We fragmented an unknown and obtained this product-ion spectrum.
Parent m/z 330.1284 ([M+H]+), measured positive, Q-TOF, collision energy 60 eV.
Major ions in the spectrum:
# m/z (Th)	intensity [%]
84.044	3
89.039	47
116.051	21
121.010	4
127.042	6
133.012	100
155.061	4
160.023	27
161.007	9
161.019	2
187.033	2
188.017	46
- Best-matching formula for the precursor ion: C17H20N3O2S+
- Assign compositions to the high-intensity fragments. 188.017 C10H6NOS+; 160.023 C9H6NS+
- Proposed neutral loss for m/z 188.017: C7H14N2O
- Molecular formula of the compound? C17H19N3O2S
- Proposed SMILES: CC(C)N1CCC(NC(=O)c2ncsc2-c2ccccc2)C1=O
